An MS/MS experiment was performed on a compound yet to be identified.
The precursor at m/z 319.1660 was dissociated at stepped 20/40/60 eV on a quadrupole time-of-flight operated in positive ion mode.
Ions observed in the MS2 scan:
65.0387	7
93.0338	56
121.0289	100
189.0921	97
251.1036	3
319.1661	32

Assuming [M+H]+, what neutral mass results? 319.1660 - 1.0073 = 318.1587 Da.
Filtering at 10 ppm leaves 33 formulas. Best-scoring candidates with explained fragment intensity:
C10H22N8O2S +0.3 ppm, 100%
C17H22N2O4 +2.4 ppm, 100%
C11H23N6O3P +5.7 ppm, 100%
C10H19FN8O3 +7.3 ppm, 100%
C17H23ClN4 -7.5 ppm, 99%
Equal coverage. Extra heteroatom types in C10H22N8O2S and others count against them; C17H22N2O4 stands (+2.4 ppm, RDBE 8).
Major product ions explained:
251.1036 C12H15N2O4+, loss of C5H8
189.0921 C12H13O2+, loss of C5H10N2O2
121.0289 C7H5O2+, loss of C10H18N2O2
93.0338 C6H5O+, loss of C11H18N2O3
65.0387 C5H5+, loss of C12H18N2O4
The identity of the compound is NC(=O)C1(O)CCN(C(=O)c2cccc(OC3CCCC3)c2)C1, formula C17H22N2O4.
